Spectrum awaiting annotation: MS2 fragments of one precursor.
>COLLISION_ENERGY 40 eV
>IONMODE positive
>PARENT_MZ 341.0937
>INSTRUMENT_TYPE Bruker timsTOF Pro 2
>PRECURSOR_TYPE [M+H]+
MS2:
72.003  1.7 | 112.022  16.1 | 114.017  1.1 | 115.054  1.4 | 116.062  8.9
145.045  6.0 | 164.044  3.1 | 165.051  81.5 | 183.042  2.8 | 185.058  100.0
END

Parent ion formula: C16H16F3N2OS+. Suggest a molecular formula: C16H15F3N2OS. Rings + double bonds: 9. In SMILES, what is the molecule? Cc1csc(CNC(=O)C2(c3cccc(C(F)(F)F)c3)CC2)n1. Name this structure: N-[(4-methyl-1,3-thiazol-2-yl)methyl]-1-[3-(trifluoromethyl)phenyl]cyclopropane-1-carboxamide.
